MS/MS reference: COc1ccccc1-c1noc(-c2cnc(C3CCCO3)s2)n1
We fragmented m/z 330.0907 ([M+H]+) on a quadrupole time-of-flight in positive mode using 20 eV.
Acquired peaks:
dominant: [182.0282, 330.0914]
intermediate: [154.0327, 312.0813]
minor: [297.0575, 300.0809, 260.0491, 110.0606]
